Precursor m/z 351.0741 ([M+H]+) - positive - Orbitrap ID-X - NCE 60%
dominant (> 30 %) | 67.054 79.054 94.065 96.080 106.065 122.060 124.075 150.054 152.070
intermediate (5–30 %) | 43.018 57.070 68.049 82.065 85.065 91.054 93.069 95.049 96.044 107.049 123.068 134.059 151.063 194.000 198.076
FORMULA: C16H15ClN2O5
SMILES: O=C(Nc1cc2c(cc1Cl)OCO2)c1coc(C2CCOCC2)n1
NAME: N-(6-chloro-1,3-dioxaindan-5-yl)-2-(oxan-4-yl)-1,3-oxazole-4-carboxamide
